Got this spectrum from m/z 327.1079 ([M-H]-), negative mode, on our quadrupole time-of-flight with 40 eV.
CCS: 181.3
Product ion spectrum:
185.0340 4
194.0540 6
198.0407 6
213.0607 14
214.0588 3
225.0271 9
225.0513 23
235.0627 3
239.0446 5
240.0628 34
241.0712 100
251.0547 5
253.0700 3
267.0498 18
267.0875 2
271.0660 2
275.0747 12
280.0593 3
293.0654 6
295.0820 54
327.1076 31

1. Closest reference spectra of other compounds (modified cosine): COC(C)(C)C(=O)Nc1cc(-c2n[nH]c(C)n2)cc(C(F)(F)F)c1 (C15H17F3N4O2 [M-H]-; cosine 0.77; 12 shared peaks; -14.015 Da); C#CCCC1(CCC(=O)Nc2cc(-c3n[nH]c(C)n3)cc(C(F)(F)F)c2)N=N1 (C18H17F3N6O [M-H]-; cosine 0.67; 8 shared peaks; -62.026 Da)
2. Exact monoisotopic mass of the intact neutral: 328.1147
3. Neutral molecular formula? C14H15F3N4O2
4. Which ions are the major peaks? 295.0820 C13H10F3N4O-; 275.0747 C13H9F2N4O-; 267.0498 C11H6F3N4O-; 241.0712 C10H8F3N4-; 194.0540 C9H6F2N3-
5. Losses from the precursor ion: CH4O (methanol) to 295.0820
6. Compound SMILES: COC(C)C(=O)Nc1cc(-c2n[nH]c(C)n2)cc(C(F)(F)F)c1
